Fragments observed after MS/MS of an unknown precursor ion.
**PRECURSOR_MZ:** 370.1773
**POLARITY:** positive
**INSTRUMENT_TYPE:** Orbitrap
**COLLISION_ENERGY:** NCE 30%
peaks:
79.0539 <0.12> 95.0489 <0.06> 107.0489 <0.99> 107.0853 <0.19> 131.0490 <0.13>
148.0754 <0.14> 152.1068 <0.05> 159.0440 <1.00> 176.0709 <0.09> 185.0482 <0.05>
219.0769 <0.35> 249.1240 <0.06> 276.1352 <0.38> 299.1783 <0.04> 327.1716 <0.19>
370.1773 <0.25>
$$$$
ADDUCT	[M+H]+
FORMULA	C20H23N3O4
SMILES	C(#N)C1(CCCN2C(=O)NC3(CCOc4ccccc43)C2=O)CCOCC1
